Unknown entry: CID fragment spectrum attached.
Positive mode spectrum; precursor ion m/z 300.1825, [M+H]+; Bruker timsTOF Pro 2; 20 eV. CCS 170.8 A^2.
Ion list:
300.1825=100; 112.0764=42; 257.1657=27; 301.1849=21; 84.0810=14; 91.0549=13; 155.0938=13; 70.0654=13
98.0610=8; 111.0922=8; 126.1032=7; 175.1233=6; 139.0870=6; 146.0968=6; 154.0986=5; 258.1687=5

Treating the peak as [M+H]+ leaves a neutral of 300.1825 - 1.0073 = 299.1752 Da.
Mass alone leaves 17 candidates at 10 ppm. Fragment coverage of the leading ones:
C13H22FN5O2 -1.8 ppm, 87%
C16H21N5O +2.0 ppm, 87%
C14H26N3O2P -3.5 ppm, 87%
C15H25NO5 +6.5 ppm, 76%
C13H25N5OS -9.2 ppm, 87%
Fragment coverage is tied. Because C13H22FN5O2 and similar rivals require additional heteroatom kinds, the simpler C16H21N5O is chosen (+2.0 ppm; RDBE 9).
Identify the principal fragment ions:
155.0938 C6H11N4O+, loss of C10H11N
112.0764 C6H10NO+, loss of C10H12N4
98.0610 C5H8NO+, loss of C11H14N4
91.0549 C7H7+, loss of C9H15N5O; benzyl/tropylium
84.0810 C5H10N+, loss of C11H12N4O
70.0654 C4H8N+, loss of C12H14N4O; pyrrolinium (proline/pyrrolidine immonium)
On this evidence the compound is 2-[5-(3-phenylpropyl)-1H-1,2,3,4-tetrazol-1-yl]-1-(pyrrolidin-1-yl)ethan-1-one (C16H21N5O), SMILES O=C(Cn1nnnc1CCCc1ccccc1)N1CCCC1.
